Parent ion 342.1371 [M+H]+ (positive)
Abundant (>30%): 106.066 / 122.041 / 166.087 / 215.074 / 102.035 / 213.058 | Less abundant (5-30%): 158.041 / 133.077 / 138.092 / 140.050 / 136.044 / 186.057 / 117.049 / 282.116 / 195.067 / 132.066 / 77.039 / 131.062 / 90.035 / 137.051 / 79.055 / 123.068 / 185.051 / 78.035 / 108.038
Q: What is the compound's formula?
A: C17H16FN5O2
Q: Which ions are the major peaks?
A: 282.116 C15H13FN5+; 215.074 C11H8FN4+; 213.058 C11H6FN4+
Q: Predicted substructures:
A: ester, methoxy, benzene ring, pyrrolidine, aryl fluoride
Q: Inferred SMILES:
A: COC(=O)C1CCCN1c1ccc2nnc(-c3ccccc3F)n2n1
Q: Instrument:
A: Bruker timsTOF Pro 2
Q: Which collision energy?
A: 60 eV
Q: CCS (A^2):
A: 173.8
